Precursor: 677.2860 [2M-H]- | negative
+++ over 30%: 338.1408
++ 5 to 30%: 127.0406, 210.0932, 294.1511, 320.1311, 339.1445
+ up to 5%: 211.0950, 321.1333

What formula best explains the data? C20H21NO4
Identify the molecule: 3-{[3-(2,3-dihydro-1-benzofuran-5-yl)phenyl]carbamoyl}-2,2-dimethylpropanoic acid
Connectivity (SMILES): CC(C)(CC(=O)Nc1cccc(-c2ccc3c(c2)CCO3)c1)C(=O)O
Instrument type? Bruker timsTOF Pro 2
CE: 20/40/60 eV combined
CCS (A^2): 247.8
